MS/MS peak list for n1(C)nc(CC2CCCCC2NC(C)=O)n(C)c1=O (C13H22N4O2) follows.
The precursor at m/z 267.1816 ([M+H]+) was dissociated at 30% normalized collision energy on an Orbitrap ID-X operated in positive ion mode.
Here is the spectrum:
high (>30%) | 126.066 [C5H8N3O+]; 208.144 [C11H18N3O+]
mid (5-30%) | 225.171 [C11H21N4O+]; 267.182 [C13H23N4O2+]
low (<5%) | 60.044 [C2H6NO+]; 81.070 [C6H9+]; 128.082 [C5H10N3O+]
